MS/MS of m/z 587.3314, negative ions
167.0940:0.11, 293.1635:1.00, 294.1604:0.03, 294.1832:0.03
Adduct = [2M-H]-
Formula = C14H22N4O3
Rdbe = 6
Smiles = O=C(COC1CCCC1)N1CCCC(c2nc(=O)[nH][nH]2)C1
Instrument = Bruker timsTOF Pro 2
Collision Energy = 40 eV
Ccs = 242.2
